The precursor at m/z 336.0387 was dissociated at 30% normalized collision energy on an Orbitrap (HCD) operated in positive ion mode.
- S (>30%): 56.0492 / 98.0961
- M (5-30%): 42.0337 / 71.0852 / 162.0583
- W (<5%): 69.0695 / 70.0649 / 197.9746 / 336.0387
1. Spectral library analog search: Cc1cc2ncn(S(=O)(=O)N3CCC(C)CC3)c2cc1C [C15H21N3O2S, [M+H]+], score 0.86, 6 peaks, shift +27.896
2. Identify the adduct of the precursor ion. [M+H]+
3. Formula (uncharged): C11H18BrN3O2S
4. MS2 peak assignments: 162.0583 C6H12NO2S+, 98.0961 C6H12N+, 56.0492 C3H6N+
5. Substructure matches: sulfonamide; piperidine; pyrazole; aryl bromide
6. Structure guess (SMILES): Cc1nn(S(=O)(=O)N2CCC(C)CC2)c(C)c1Br
